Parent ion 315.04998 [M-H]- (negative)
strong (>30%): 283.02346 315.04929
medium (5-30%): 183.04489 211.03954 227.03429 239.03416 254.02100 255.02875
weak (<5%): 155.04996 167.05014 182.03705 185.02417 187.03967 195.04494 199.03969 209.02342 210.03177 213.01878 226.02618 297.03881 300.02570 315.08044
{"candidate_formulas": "C9H9FN6O6 (+1.6 ppm), C16H12O7 (-3.3 ppm), C20H12O2S (+4.6 ppm); 42 CHNOPSFCl formulas within 5 ppm", "formula": "C16H12O7", "fragments": "297.03881 C16H9O6-, 283.02346 C15H7O6-, 255.02875 C14H7O5-, 254.02100 C14H6O5-, 239.03416 C14H7O4-, 227.03429 C13H7O4-, 211.03954 C13H7O3-, 199.03969 C12H7O3-", "rdbe": "11", "smiles": "C1(=O)c2cc(O)cc(O)c2C(=O)c2c1cc(O)c(COC)c2O", "name": "1,3,6,8-tetrahydroxy-2-(methoxymethyl)anthracene-9,10-dione", "instrument": "Orbitrap ID-X", "collision_energy": "merged NCE 20/30/60"}
